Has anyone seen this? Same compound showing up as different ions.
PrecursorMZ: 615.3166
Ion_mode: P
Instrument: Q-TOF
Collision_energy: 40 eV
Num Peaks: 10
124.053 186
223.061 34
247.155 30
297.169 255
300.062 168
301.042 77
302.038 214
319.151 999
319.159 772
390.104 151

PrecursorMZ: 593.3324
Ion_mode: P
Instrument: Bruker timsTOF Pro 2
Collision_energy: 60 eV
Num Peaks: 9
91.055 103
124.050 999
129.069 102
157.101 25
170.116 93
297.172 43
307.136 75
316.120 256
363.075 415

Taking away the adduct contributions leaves 296.1637 from 615.3166 as [2M+Na]+, 296.1626 from 593.3324 as [2M+H]+.
Formula: C17H20N4O
Fragments: from the [2M+Na]+ precursor, 319.151 C17H20N4NaO+
Smiles: Cn1cc(NC(=O)N2CC3(CCC3)C2c2ccccc2)cn1
